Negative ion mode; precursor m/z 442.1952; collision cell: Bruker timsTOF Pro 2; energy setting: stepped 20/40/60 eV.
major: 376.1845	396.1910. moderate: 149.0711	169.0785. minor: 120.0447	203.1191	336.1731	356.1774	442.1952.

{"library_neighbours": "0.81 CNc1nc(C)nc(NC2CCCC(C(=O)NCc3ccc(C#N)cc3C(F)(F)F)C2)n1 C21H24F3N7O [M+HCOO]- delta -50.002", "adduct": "[M+HCOO]-", "neutral_mass": "397.1977", "formula": "C20H26F3N3O2", "smiles": "O=C(NC1CCN(C(=O)c2ccccc2)CC1)C1CCCN(CC(F)(F)F)C1", "name": "N-(1-benzoylpiperidin-4-yl)-1-(2,2,2-trifluoroethyl)piperidine-3-carboxamide"}
